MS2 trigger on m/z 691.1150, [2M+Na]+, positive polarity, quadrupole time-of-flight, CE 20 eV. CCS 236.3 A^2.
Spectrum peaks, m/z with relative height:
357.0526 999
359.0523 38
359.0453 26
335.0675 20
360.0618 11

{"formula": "C15H14N2O5S"}
